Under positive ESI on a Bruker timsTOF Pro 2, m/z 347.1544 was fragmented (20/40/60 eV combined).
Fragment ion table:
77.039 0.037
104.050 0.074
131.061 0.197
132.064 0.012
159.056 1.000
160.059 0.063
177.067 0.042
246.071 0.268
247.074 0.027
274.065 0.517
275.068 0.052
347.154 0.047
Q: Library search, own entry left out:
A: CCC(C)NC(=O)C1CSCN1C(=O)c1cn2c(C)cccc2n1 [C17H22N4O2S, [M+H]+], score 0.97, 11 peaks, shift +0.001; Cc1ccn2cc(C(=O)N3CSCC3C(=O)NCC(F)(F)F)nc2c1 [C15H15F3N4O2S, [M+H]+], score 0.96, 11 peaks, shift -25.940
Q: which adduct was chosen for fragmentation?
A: [M+H]+
Q: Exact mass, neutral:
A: 346.1463
Q: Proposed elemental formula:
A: C17H22N4O2S
Q: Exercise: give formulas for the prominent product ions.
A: 274.065 C13H12N3O2S+; 246.071 C12H12N3OS+; 159.056 C9H7N2O+; 131.061 C8H7N2+
Q: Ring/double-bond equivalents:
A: 9
Q: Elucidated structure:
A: CCC(C)NC(=O)C1CSCN1C(=O)c1cn2ccc(C)cc2n1
